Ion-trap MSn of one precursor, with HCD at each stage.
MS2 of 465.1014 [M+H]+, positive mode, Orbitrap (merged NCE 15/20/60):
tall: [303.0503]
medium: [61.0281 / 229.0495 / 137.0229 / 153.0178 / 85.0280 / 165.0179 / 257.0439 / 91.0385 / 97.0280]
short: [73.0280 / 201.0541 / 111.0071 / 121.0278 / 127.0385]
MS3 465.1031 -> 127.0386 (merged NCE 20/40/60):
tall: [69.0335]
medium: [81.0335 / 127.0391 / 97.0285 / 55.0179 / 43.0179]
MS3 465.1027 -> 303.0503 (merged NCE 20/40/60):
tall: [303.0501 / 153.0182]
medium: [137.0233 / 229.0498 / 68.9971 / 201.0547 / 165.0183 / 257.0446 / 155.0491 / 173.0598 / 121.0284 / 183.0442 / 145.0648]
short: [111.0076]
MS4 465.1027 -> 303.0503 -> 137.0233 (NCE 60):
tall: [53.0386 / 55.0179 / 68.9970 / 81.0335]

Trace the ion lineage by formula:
C21H21O12+ -(C15H14O9)-> C6H7O3+
C21H21O12+ -(C6H10O5)-> C15H11O7+
Formula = C21H20O12
Class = Flavonoids / Flavonoid glycosides
Np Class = Shikimates and Phenylpropanoids / Flavonoids / Flavonols
Smiles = O=c1c(OC2OC(CO)C(O)C(O)C2O)c(-c2ccc(O)c(O)c2)oc2cc(O)cc(O)c12
Reported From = Hypericum perforatum, Malus pumila, among others
